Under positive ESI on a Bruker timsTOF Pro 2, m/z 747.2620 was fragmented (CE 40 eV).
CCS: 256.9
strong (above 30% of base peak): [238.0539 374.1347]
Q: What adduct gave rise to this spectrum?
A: [2M+H]+
Q: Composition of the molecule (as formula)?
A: C16H21F2N3O3S
